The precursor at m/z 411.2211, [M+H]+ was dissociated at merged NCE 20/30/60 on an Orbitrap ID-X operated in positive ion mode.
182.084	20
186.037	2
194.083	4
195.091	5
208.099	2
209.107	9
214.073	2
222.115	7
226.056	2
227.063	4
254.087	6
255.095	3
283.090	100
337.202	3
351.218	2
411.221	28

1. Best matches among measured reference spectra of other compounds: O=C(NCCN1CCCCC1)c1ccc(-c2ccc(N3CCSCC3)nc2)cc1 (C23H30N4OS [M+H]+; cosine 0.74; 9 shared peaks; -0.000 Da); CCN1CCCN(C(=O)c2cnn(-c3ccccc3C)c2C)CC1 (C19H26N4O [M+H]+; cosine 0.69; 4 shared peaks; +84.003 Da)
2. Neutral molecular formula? C23H30N4OS
3. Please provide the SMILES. CCCN1CCN(C(=O)c2ccc(-c3ccc(N4CCSCC4)nc3)cc2)CC1
4. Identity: 4-{5-[4-(4-PROPYLPIPERAZINE-1-CARBONYL)PHENYL]PYRIDIN-2-YL}THIOMORPHOLINE
